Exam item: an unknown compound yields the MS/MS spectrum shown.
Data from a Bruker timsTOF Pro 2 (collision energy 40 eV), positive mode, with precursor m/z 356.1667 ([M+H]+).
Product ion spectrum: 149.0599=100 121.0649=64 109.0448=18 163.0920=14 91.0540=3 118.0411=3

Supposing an [M+H]+ ion, M works out to 356.1667 - 1.0073 = 355.1594 Da.
10 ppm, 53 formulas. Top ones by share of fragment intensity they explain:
C18H23F2NO4 -0.3 ppm, 100%
C14H22FN7OS +1.0 ppm, 100%
C21H22FNO3 +3.0 ppm, 100%
C16H20F3N5O -7.2 ppm, 100%
C14H19F2N7O2 +7.3 ppm, 100%
C21H22FNO3 and C18H23F2NO4 tie on the fragments. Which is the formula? C21H22FNO3 (+3.0 ppm, RDBE 11).
Peak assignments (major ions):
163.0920 C11H12F+, loss of C10H11NO3
149.0599 C9H9O2+, loss of C12H14FNO
121.0649 C8H9O+, loss of C13H14FNO2
109.0448 C7H6F+, loss of C14H17NO3; fluorobenzyl
Best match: COC(=O)c1ccc(CNC(=O)C2(c3cccc(F)c3)CCCC2)cc1 [C21H22FNO3]
